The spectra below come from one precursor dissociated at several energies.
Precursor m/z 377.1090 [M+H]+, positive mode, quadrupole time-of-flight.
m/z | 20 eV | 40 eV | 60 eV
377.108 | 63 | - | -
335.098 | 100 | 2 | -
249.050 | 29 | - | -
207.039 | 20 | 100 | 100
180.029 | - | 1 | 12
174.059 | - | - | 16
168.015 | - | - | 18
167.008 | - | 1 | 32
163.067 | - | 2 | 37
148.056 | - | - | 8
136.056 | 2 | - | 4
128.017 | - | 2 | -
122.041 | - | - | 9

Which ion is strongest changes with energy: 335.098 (C15H16FN4O2S+) at the low end, 207.039 (C10H8FN2S+) at the high end.
Assign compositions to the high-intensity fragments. 335.098 C15H16FN4O2S+, 249.050 C12H10FN2OS+, 207.039 C10H8FN2S+. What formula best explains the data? C17H17FN4O3S. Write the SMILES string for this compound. CC(=O)N(c1ccc(F)cc1)c1nc(Cn2c(C(C)C)noc2=O)cs1.
